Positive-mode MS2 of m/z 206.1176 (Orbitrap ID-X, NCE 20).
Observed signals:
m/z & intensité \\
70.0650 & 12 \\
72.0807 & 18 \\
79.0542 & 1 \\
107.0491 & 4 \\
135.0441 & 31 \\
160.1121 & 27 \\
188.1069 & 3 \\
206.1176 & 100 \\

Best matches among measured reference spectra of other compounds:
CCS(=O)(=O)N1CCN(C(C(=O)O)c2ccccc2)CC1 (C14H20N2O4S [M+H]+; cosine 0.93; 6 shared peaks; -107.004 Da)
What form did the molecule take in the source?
[M+H]+
Possible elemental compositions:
C12H15NO2 (+0.2 ppm), C5H15N7S (-3.1 ppm), C7H16ClN5 (+4.4 ppm)
What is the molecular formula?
C12H15NO2
Peak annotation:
160.1121 C11H14N+; 135.0441 C8H7O2+; 107.0491 C7H7O+; 72.0807 C4H10N+; 70.0650 C4H8N+
Groups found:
carboxylic acid, tertiary amine, benzene ring, pyrrolidine
Structural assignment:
O=C(O)C(c1ccccc1)N1CCCC1
